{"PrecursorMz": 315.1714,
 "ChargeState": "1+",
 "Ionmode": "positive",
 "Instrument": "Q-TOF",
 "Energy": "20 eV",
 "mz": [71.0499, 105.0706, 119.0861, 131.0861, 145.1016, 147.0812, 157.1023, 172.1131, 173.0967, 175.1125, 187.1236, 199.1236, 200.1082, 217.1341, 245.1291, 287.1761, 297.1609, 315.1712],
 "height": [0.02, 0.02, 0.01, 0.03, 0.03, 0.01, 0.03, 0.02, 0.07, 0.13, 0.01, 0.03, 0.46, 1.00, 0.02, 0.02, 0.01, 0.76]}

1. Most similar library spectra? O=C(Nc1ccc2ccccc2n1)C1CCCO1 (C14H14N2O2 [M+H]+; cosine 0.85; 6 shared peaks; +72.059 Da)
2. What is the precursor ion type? [M+H]+
3. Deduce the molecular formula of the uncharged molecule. C18H22N2O3
4. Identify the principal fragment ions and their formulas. 217.1341 C13H17N2O+, 199.1236 C13H15N2+, 175.1125 C12H15O+, 173.0967 C12H13O+, 145.1016 C11H13+
5. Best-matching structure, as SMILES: Cc1ccc(C2(c3noc(C4CCCO4)n3)CCOCC2)cc1
